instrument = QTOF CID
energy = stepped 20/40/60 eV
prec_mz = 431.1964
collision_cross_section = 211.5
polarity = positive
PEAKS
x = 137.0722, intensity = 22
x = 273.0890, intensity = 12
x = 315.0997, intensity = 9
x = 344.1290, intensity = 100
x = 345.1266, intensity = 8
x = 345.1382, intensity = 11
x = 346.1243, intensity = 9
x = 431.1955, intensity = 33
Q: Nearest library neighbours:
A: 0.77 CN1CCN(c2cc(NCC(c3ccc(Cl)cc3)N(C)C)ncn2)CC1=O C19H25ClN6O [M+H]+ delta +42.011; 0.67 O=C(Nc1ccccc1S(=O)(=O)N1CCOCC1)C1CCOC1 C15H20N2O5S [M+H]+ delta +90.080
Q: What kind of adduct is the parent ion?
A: [M+H]+
Q: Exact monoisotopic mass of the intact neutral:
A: 430.1884
Q: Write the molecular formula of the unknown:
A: C21H27ClN6O2
Q: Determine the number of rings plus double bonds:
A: 11
Q: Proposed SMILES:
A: CN1CCN(c2cc(NCC(c3ccc(Cl)cc3)N3CCOCC3)ncn2)CC1=O
